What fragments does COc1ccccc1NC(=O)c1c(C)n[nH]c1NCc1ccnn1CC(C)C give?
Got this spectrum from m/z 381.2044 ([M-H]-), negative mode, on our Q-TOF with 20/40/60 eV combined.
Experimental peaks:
productMz <- c(95.049, 107.038, 134.027, 213.079, 244.097, 257.104, 258.137, 381.205)
rel_int <- c(36, 59, 57, 261, 323, 99, 354, 999)
assignment <- c("C6H7O-", "C4H3N4-", NA, "C11H9N4O-", "C12H12N4O2-", "C13H13N4O2-", "C13H16N5O-", "C20H25N6O2-")
Collision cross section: 197.6
